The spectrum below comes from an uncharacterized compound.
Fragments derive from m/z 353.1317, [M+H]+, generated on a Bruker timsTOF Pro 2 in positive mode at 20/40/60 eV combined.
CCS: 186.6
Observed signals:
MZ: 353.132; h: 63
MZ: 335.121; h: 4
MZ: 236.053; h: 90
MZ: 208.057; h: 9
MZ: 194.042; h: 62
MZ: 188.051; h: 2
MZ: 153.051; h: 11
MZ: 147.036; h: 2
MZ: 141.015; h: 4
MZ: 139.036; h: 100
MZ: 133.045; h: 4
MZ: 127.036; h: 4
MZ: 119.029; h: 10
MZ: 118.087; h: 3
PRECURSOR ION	C17H19F2N2O4+
NEUTRAL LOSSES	H2O (water) to 335.121
FORMULA	C17H18F2N2O4
SMILES	O=C(CCc1ncc(-c2c(F)cccc2F)o1)NCC1COCCO1
